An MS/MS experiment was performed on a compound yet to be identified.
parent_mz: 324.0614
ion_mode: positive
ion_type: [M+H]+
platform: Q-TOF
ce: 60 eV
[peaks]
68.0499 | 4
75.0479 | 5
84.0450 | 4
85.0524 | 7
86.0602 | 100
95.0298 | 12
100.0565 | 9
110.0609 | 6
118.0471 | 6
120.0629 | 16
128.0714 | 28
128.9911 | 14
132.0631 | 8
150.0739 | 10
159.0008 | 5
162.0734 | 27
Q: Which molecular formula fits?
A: C13H13ClF3NO3
Q: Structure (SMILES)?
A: O=C(COc1ccc(F)cc1Cl)N1CCC(O)(C(F)F)C1
